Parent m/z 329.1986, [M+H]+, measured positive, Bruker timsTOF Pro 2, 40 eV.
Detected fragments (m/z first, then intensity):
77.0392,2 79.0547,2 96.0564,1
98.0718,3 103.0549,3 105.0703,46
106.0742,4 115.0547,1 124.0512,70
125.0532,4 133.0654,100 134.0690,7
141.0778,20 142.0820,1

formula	C18H24N4O2
smiles	c1(NC(=O)NC2CCOc3ccccc32)cc(C)nn1C(C)(C)C
